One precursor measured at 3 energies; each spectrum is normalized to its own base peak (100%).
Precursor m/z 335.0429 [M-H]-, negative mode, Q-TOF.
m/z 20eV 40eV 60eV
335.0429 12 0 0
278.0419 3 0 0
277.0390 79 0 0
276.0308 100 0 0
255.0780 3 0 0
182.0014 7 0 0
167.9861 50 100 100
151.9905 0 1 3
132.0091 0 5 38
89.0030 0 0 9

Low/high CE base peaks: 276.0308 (C13H9ClN2O3-) / 167.9861 (C7H3ClNO2-).
1. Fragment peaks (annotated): 277.0390 C13H10ClN2O3-, 276.0308 C13H9ClN2O3-, 167.9861 C7H3ClNO2-, 132.0091 C7H2NO2-
2. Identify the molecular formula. C15H13ClN2O5
3. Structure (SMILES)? O=C(O)COc1ccc(NC(=O)c2cc(C3CC3)no2)cc1Cl
